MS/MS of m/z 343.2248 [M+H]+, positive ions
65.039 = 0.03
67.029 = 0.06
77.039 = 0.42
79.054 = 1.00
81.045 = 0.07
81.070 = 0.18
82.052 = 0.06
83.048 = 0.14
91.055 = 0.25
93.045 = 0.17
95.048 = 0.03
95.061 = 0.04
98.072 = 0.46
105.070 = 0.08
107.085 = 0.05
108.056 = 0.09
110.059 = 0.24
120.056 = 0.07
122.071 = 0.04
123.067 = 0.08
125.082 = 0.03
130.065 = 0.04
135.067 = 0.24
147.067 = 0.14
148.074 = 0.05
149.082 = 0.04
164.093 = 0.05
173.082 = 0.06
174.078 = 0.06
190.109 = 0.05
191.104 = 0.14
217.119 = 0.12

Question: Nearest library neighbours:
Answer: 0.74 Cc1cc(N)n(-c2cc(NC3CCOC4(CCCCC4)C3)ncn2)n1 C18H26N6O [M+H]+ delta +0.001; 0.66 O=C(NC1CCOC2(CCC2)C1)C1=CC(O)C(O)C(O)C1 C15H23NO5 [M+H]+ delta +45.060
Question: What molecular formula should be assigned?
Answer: C18H26N6O
Question: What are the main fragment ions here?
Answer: 191.104 C8H11N6+, 110.059 C6H8NO+, 98.072 C4H8N3+, 91.055 C7H7+, 83.048 C5H7O+, 81.070 C6H9+, 79.054 C6H7+, 77.039 C6H5+
Question: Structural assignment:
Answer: CCOC1CC(Nc2cc(-n3nc(C)cc3N)ncn2)C12CCCC2
Question: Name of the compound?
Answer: 6-(5-amino-3-methyl-1H-pyrazol-1-yl)-N-{3-ethoxyspiro[3.4]octan-1-yl}pyrimidin-4-amine
Question: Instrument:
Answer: Bruker timsTOF Pro 2
Question: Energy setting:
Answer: 60 eV
Question: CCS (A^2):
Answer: 189.1
